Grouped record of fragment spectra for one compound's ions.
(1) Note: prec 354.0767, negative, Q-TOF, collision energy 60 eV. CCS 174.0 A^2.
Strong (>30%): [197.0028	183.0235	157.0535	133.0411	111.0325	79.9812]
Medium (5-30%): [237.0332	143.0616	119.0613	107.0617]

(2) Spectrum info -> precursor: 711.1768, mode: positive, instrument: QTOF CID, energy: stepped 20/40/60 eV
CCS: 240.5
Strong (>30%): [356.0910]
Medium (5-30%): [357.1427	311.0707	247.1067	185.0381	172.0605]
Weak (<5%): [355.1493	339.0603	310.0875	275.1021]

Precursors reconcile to 355.0840 from 354.0767 as [M-H]-; 355.0848 from 711.1768 as [2M+H]+.
1. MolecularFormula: C14H17N3O6S
2. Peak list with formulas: from the [2M+H]+ precursor, 356.0910 C14H18N3O6S+, 185.0381 C7H9N2O2S+, 172.0605 C7H10NO4+
3. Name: 2-{N-methyl-1-[5-oxo-1-(3-sulfamoylphenyl)pyrrolidin-3-yl]formamido}acetic acid
4. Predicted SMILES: CN(CC(=O)O)C(=O)C1CC(=O)N(c2cccc(S(N)(=O)=O)c2)C1
